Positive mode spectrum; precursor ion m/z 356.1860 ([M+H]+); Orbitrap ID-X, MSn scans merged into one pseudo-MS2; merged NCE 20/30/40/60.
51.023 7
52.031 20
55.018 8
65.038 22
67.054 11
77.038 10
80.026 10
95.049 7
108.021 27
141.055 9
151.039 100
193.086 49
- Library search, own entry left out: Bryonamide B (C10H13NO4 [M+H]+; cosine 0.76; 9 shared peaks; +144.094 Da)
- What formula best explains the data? C21H25NO4
- Looking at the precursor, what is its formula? C21H26NO4+
- Which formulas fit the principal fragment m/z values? 193.086 C11H13O3+; 151.039 C8H7O3+; 52.031 C4H4+
- Any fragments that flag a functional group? 77.038 = phenyl
- Structure, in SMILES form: CCCOc1ccc(C(=O)NCC2OCCc3ccccc32)cc1OC
